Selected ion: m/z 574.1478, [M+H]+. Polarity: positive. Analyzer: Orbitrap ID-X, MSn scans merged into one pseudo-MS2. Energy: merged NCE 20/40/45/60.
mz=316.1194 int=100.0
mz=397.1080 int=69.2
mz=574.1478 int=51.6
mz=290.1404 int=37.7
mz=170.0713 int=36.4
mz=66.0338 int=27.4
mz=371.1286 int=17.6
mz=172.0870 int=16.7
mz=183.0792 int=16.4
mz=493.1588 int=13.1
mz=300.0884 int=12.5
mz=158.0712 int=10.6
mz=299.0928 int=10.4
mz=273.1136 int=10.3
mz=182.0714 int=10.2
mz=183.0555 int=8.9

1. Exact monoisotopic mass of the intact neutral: 573.1406
2. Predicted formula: C25H22F3N7O4S
3. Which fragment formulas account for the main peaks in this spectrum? 493.1588 C25H20F3N6O2+, 371.1286 C17H19N6O2S+, 316.1194 C18H14N5O+, 172.0870 C10H10N3+, 170.0713 C10H8N3+
4. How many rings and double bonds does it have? 17
5. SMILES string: CN(c1ccc(NC(=O)Nc2ccc(OC(F)(F)F)cc2)cc1)c1ccnc(Nc2cccc(S(N)(=O)=O)c2)n1
